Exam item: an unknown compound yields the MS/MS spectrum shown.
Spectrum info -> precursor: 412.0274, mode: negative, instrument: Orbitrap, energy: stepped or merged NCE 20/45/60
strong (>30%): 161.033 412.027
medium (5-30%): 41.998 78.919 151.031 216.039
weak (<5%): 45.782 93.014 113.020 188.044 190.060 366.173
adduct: [M-H]-
formula: C17H15BrF3N3O
smiles: O=C(N1CCc2[nH]nc(C(F)(F)F)c2C1)C1(c2ccc(Br)cc2)CC1
